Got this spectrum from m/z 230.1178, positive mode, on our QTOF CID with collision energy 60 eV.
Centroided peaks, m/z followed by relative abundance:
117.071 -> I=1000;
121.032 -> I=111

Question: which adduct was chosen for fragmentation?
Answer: [M+H-H2O]+
Question: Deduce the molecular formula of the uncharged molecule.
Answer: C14H17NO3
Question: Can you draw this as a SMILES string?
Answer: Cc1ccc(CCNC(=O)C2CC2C(=O)O)cc1
